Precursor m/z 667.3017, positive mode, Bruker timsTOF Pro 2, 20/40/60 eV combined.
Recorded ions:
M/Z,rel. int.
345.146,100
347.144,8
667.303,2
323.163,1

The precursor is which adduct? [2M+Na]+. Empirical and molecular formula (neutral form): C16H23ClN4O.
